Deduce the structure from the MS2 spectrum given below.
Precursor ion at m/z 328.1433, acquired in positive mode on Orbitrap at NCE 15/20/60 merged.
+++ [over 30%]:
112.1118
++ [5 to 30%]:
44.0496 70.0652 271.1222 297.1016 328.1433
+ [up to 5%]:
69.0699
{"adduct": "[M+H]+", "neutral_mass": "327.1365", "neutral_losses": "CH5N (methylamine) to 297.1016", "formula": "C13H21N5O3S", "rdbe": "6", "smiles": "C(=O)(CSc1nnc(CN2CCC(C)CC2)o1)NC(=O)NC"}
